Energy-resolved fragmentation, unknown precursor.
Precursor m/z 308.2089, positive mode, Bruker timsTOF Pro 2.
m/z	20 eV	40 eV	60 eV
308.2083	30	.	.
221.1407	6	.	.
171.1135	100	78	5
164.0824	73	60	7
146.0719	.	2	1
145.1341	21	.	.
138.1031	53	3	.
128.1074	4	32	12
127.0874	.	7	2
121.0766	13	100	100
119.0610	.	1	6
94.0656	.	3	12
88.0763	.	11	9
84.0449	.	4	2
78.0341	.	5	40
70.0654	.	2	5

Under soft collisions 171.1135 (C8H15N2O2+) leads; under hard collisions 121.0766 (C7H9N2+) leads.
What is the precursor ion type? [M+H]+
Which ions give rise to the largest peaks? 171.1135 C8H15N2O2+, 164.0824 C8H10N3O+, 145.1341 C7H17N2O+, 138.1031 C7H12N3+, 128.1074 C7H14NO+, 121.0766 C7H9N2+, 94.0656 C6H8N+, 88.0763 C4H10NO+
From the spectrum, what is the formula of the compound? C15H25N5O2
Q: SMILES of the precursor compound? C(NC(=O)NCCNc1ccccn1)C(C)N1CCOCC1
